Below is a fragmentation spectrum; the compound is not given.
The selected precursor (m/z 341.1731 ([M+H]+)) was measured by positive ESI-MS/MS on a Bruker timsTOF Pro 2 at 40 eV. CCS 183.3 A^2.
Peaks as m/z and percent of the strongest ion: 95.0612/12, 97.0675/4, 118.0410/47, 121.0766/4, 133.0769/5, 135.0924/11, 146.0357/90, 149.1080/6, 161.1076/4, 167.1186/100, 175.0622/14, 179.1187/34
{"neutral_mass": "340.1648", "precursor_ion": "C17H21N6O2+", "fragments": "167.1186 C9H15N2O+; 146.0357 C7H4N3O+; 118.0410 C6H4N3+", "formula": "C17H20N6O2", "rdbe": "11", "groups": "amide; pyridine; imidazole; pyrazole", "smiles": "Cn1nccc1C1OCCCC1CNC(=O)c1ccc2nc[nH]c2n1"}
